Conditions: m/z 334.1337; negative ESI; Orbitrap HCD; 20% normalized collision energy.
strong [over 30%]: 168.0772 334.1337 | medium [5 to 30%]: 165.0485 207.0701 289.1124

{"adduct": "[M-H]-", "neutral_mass": "335.1416", "formula": "C15H21N5O2S", "fragments": "289.1124 C14H17N4OS-; 207.0701 C9H11N4S-", "groups": "amide; alcohol; piperidine; imidazole", "smiles": "NC(=O)C1(O)CCN(c2nn3cc(C4CCCC4)nc3s2)CC1"}
